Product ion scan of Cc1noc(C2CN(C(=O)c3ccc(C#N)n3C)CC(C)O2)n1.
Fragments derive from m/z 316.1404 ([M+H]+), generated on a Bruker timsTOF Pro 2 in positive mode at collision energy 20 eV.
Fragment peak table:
83.0238 (rel. 3)
133.0402 (rel. 100)
152.0460 (rel. 8)
190.0978 (rel. 10)
210.0880 (rel. 51)
232.1087 (rel. 2)
316.1404 (rel. 13)
CCS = 172.3
